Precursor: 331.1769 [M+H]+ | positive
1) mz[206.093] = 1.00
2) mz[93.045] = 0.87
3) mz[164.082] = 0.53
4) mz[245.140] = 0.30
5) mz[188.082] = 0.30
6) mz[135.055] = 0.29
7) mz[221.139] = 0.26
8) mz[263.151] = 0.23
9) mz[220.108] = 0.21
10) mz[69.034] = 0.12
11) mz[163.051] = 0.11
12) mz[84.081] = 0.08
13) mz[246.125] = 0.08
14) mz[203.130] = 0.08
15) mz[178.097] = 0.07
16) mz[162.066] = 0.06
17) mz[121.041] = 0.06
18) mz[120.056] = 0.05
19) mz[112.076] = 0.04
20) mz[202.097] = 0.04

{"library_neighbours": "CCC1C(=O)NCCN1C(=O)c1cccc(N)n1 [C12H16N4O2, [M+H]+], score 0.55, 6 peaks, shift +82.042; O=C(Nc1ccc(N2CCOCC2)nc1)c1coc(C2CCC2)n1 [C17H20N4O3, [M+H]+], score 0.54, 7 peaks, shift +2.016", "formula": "C17H22N4O3", "fragments": "263.151 C13H19N4O2+; 245.140 C13H17N4O+; 221.139 C11H17N4O+; 206.093 C10H12N3O2+; 188.082 C10H10N3O+; 164.082 C8H10N3O+; 135.055 C7H7N2O+; 93.045 C5H5N2+", "smiles": "CC(=O)Nc1cccc(C(=O)N2CCN(C(=O)C3CC3)C(C)C2)n1", "name": "N-{6-[(3R)-4-cyclopropanecarbonyl-3-methylpiperazine-1-carbonyl]pyridin-2-yl}acetamide", "instrument": "Bruker timsTOF Pro 2", "collision_energy": "40 eV", "ccs": "173.2"}
